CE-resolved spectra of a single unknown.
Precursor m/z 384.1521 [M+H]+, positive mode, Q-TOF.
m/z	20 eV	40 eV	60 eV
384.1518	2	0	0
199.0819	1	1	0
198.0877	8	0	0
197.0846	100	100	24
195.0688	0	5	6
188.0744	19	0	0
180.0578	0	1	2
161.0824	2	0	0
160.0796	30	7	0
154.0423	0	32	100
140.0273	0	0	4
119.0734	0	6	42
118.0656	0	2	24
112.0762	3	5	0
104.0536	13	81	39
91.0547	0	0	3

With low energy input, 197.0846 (C10H14ClN2+) is the prominent product ion; with high energy input, 154.0423 (C8H9ClN+) is.
1. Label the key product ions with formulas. 197.0846 C10H14ClN2+; 188.0744 C8H14NO2S+; 160.0796 C7H14NOS+; 154.0423 C8H9ClN+; 119.0734 C8H9N+; 118.0656 C8H8N+; 104.0536 C4H10NS+
2. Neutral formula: C18H26ClN3O2S
3. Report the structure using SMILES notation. CCC(=O)NC(CCSC)C(=O)N1CCN(c2cccc(Cl)c2)CC1
